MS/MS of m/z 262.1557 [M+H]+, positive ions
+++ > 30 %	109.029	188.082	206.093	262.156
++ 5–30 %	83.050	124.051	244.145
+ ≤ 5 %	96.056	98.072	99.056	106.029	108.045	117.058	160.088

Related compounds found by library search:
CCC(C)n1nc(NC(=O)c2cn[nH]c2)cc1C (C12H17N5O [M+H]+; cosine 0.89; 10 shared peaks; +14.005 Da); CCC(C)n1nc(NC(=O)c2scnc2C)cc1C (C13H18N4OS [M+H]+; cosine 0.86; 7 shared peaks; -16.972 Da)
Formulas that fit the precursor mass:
C14H19N3O2 (+2.7 ppm), C13H24ClNO2 (-4.3 ppm), C9H20ClN7 (+5.9 ppm), C9H19F4N3O (+7.7 ppm); 8 CHNOPSFCl formulas within 10 ppm
Chemical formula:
C14H19N3O2
Q: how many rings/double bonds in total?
7
Deduced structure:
N(C(=O)c1ccoc1C)c1cc(C)n(C(C)CC)n1
Instrument:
Bruker timsTOF Pro 2
Collision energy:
stepped 20/40/60 eV
Collision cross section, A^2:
162.4
